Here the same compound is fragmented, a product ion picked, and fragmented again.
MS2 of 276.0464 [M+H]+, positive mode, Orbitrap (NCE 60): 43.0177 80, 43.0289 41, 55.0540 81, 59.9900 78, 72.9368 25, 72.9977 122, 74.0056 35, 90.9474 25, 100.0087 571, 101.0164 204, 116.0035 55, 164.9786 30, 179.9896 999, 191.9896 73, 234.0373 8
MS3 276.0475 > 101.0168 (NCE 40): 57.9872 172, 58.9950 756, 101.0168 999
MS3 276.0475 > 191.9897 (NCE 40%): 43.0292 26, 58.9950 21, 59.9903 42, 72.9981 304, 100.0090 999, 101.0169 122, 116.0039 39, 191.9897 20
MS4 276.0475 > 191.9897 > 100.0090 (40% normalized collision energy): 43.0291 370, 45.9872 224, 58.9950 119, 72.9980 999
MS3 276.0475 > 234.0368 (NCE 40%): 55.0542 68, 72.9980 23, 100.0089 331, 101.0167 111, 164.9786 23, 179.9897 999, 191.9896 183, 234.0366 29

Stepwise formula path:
C9H14N3O3S2+ -(C6H9NO3S)-> C3H5N2S+
C9H14N3O3S2+ -(C5H8O)-> C4H6N3O2S2+ -(CH2NO2S)-> C3H4N2S+
C9H14N3O3S2+ -(C2H2O)-> C7H12N3O2S2+
{"formula": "C9H13N3O3S2", "smiles": "C1(CNS(=O)(=O)c2cnc(NC(C)=O)s2)CC1"}
